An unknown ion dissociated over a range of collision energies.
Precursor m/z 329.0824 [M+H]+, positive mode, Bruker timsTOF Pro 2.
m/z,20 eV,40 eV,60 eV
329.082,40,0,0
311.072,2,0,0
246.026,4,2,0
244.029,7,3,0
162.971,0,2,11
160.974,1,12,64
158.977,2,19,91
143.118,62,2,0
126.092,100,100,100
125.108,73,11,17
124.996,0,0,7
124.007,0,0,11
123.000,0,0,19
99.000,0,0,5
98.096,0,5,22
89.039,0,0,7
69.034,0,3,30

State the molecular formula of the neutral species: C15H18Cl2N2O2
Tentative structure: CC(CN1CCCC1=O)NC(=O)Cc1cc(Cl)ccc1Cl
